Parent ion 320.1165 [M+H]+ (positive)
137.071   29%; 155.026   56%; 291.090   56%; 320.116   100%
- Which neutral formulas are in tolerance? C16H18ClN3O2 (+1.5 ppm), C13H19ClFN3O3 (-2.1 ppm), C9H15ClFN9O (+6.3 ppm), C13H18FNO7 (+7.8 ppm), C12H14ClN9 (+9.9 ppm); 56 CHNOPSFCl formulas within 10 ppm
- Suggest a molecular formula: C16H18ClN3O2
- What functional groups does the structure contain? methoxy, secondary amine, benzene ring, pyrimidine, aryl chloride
- Please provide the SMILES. COc1ccc(Cl)c(Cn2cnc3c(c2=O)CCNCC3)c1
- Instrument: Bruker timsTOF Pro 2
- Collision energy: 20 eV
- Collision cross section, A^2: 183.3
